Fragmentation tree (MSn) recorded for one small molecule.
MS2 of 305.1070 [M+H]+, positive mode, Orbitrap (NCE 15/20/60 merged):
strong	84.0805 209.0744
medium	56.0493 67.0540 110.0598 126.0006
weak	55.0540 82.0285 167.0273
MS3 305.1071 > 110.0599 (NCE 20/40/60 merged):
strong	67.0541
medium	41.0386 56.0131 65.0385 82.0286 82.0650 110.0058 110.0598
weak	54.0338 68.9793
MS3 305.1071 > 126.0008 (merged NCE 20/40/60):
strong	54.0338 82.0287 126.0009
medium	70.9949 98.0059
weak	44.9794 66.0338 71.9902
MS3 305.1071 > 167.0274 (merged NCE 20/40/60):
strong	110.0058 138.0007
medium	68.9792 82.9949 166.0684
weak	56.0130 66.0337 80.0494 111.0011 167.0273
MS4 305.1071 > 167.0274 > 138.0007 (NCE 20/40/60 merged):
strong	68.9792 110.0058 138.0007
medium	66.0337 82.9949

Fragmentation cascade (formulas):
C14H17N4O2S+ -(C8H9N3OS)-> C6H8NO+
C14H17N4O2S+ -(C9H13N3O)-> C5H4NOS+
C14H17N4O2S+ -(C7H10N2O)-> C7H7N2OS+ -(CH3N)-> C6H4NOS+
1. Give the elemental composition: C14H16N4O2S
2. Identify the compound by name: 3-(pyridazin-3-yloxy)-N-(thiophen-2-yl)piperidine-1-carboxamide
3. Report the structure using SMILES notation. O=C(Nc1cccs1)N1CCCC(Oc2cccnn2)C1
